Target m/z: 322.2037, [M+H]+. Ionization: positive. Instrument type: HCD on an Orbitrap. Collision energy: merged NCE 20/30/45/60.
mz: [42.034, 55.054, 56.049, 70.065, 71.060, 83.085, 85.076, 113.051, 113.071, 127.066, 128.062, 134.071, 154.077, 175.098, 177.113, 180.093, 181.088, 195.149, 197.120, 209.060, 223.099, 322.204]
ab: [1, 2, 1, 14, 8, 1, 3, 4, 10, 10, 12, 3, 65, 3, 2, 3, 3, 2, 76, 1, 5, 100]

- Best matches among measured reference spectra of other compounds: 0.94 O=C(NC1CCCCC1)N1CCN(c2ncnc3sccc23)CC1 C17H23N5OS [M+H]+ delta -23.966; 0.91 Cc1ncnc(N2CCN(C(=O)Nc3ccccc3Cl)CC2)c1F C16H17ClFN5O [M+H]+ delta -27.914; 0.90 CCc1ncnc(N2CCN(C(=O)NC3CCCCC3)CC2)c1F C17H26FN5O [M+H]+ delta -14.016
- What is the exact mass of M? 321.1965
- Formulas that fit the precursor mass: C16H24FN5O (-0.2 ppm), C16H32FNS2 (+1.3 ppm), C13H25F2N5O2 (-3.8 ppm); 8 CHNOPSFCl formulas within 5 ppm
- Molecular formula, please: C16H24FN5O
- Top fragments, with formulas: 197.120 C9H14FN4+; 154.077 C7H9FN3+; 70.065 C4H8N+
- Functional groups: urea; piperazine; pyrimidine; aryl fluoride
- Connectivity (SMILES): C1CN(c2ncnc(C)c2F)CCN1C(=O)NC1CCCCC1
